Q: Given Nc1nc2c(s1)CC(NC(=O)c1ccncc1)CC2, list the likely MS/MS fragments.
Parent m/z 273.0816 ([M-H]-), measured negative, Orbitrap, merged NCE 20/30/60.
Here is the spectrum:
273.0817:100 121.0406:33 41.9982:21 147.0564:21 151.0335:8 120.0450:6 194.0393:5 239.0939:5 117.0456:5 57.9753:4 113.0183:3 132.0571:3
